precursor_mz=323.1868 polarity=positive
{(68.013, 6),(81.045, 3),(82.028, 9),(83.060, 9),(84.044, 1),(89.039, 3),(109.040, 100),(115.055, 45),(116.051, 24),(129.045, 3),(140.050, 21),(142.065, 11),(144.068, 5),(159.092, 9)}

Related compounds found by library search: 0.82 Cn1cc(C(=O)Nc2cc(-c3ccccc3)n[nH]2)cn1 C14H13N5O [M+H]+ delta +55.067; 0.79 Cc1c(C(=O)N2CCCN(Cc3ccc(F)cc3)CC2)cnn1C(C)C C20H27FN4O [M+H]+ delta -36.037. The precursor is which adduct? [M+H]+. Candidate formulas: C19H22N4O (+0.5 ppm), C11H23F5N4O (+1.0 ppm), C11H26N6O3S (+2.5 ppm), C14H22F4N4 (+4.5 ppm), C14H28FN2O3P (-8.2 ppm); 25 CHNOPSFCl formulas within 10 ppm. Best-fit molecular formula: C19H22N4O. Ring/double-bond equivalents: 11. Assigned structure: C1CC1(NC(=O)c1cnn(C(C)(C)C)c1C)c1cccc(C#N)c1. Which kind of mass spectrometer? Bruker timsTOF Pro 2. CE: 60 eV. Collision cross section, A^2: 183.1.
